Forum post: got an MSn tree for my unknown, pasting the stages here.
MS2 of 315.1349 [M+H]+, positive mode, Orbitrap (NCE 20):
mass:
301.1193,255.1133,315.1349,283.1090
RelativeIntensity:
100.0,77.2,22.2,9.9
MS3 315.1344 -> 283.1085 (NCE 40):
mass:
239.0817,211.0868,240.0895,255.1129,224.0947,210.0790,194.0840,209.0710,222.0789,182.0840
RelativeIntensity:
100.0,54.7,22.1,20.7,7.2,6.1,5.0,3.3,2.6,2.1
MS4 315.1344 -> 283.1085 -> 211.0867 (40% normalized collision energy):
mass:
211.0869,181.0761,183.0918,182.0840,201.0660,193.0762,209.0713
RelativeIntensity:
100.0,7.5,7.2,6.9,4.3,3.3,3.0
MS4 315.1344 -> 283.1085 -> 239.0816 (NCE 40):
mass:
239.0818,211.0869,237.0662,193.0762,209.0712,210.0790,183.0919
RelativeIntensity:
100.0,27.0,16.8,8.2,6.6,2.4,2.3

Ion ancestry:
C17H19N2O4+ -(CH4O)-> C16H15N2O3+ -(C3H4O2)-> C13H11N2O+
C17H19N2O4+ -(CH4O)-> C16H15N2O3+ -(C2H4O)-> C14H11N2O2+
formula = C17H18N2O4
smiles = c1c(OC)c(OC)cc2[nH]c3cnc(C(=O)OC)c(CC)c3c12
name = DMCM
